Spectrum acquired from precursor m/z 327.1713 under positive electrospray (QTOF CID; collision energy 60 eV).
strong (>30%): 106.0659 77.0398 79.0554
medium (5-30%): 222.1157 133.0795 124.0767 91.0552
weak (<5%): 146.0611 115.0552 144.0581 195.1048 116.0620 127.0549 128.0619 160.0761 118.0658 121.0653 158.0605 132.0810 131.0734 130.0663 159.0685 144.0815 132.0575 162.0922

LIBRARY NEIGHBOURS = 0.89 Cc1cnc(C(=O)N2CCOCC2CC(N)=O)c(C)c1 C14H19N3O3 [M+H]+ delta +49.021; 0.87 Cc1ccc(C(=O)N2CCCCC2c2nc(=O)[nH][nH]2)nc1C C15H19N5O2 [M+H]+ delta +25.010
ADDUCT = [M+H]+
NEUTRAL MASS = 326.1630
FORMULA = C19H22N2O3
SMILES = COc1cccc(C2CN(C(=O)c3cc(C)c(C)cn3)CCO2)c1
